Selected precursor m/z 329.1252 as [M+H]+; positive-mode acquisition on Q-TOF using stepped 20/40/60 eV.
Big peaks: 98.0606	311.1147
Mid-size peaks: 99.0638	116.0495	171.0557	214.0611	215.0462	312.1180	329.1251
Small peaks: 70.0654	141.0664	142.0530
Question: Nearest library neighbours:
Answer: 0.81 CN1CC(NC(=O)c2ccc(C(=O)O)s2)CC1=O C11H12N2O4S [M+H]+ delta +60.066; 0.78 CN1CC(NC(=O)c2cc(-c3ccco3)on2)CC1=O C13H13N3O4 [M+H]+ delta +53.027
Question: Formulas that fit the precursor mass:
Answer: C15H24Cl2F2O (+2.1 ppm), C16H16N4O4 (+2.3 ppm), C10H25N4O2PS2 (+6.9 ppm), C13H26ClFN2S2 (-9.4 ppm); 58 CHNOPSFCl formulas within 10 ppm
Question: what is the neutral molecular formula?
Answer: C16H16N4O4
Question: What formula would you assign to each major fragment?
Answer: 311.1147 C16H15N4O3+; 171.0557 C10H7N2O+; 98.0606 C5H8NO+
Question: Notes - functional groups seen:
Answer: carboxylic acid; amide; lactam; benzene ring; pyrazole
Question: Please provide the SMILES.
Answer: CN1CC(NC(=O)c2cc(C(=O)O)nn2-c2ccccc2)CC1=O
